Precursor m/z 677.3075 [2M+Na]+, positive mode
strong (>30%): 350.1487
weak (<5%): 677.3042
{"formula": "C18H21N3O3", "precursor_ion": "C36H42N6NaO6+", "fragments": "350.1487 C18H21N3NaO3+", "rdbe": "10", "instrument": "Bruker timsTOF Pro 2", "collision_energy": "stepped 20/40/60 eV", "ccs": "262.6"}
